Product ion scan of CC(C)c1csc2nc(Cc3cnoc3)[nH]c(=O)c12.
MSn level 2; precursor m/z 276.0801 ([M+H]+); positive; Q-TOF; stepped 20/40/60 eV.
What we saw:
Abundant, over 30%: 276.0806 [C13H14N3O2S+]
Less abundant, 5 to 30%: 203.0277 231.0579 117.0577 221.0752 232.0555 [C11H10N3OS+] 248.0857 [C12H14N3OS+] 249.0738 150.0373 180.0426 193.0426 [C9H9N2OS+] 207.0592 [C10H11N2OS+] 205.0378 208.0665 [C10H12N2OS+]
Low abundance, up to 5%: 258.0698 [C13H12N3OS+]
